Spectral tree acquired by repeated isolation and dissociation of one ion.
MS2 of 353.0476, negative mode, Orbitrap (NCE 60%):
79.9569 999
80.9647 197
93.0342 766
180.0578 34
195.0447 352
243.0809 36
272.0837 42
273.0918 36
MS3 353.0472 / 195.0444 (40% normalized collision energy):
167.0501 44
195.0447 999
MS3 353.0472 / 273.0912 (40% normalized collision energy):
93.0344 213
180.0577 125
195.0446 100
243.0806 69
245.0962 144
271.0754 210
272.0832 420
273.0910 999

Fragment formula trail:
C19H13O5S-, minus C6H6O3S gives C13H7O2-
C19H13O5S-, minus O3S gives C19H13O2-
- What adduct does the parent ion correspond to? [M-H]-
- Formula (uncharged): C19H14O5S
- Annotated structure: O=C1C=CC(=C(c2ccc(O)cc2)c2ccccc2S(=O)(=O)O)C=C1
